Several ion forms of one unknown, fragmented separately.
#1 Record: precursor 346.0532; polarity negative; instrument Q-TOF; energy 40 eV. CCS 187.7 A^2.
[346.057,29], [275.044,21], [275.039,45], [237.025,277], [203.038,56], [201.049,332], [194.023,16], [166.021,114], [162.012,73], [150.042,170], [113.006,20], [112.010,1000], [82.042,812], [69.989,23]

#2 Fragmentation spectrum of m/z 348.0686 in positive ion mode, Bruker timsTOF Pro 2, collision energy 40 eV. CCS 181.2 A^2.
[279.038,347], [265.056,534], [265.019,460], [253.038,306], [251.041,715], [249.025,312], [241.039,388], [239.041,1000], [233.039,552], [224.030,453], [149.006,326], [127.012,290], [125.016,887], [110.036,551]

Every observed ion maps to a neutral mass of 347.0605 from 346.0532 as [M-H]-; 347.0613 from 348.0686 as [M+H]+.
MolecularFormula:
C15H14ClN5OS
Dominant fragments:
from the [M+H]+ precursor, 265.019 C12H10ClN2OS+, 239.041 C11H12ClN2S+, 224.030 C11H11ClNS+, 125.016 C7H6Cl+, 110.036 C4H4N3O+
Assigned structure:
n1[nH]nc(C)c1C(=O)Nc1nc(C)c(Cc2ccccc2Cl)s1
